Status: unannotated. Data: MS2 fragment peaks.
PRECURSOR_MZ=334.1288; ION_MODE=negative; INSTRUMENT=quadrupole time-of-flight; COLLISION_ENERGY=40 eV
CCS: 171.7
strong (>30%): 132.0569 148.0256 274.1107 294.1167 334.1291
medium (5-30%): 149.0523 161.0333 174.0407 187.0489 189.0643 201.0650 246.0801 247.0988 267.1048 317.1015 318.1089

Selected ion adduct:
[M-H]-
What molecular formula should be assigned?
C16H16F3N5
Tentative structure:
Cc1ccnc(N2CCCC(c3ncc(C(F)(F)F)[nH]3)C2)c1C#N
